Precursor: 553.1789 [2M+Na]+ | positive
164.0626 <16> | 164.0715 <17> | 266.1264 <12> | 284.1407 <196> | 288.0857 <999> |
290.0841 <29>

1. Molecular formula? C13H15NO5
2. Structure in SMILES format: c1cc2c(cc1O)OC(C(=O)N1CCC(O)C1)CO2
3. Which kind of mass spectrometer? Bruker timsTOF Pro 2
4. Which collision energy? 40 eV
5. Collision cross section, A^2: 220.6
